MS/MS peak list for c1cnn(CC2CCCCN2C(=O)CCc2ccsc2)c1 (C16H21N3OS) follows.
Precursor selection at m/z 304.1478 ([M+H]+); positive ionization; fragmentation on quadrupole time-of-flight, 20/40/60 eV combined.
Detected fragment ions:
82.0649 4 C5H8N+
97.0105 34 C5H5S+
97.0884 3 C6H11N+
98.0963 17 C6H12N+
111.0262 2 C6H7S+
236.1108 100 C13H18NOS+
238.1082 6
304.1476 3 C16H22N3OS+
Ion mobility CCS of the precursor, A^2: 165.0
